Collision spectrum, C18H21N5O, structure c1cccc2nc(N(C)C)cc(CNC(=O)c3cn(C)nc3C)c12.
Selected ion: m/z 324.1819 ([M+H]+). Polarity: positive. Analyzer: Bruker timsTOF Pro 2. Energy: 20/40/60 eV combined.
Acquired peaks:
STRONG [above 30% of base peak] at m/z 324.1825 123.0558.
MEDIUM [5-30%] at m/z 201.1264 185.1063 200.1186 156.0789 170.0840 173.1076 130.0659 142.0657.
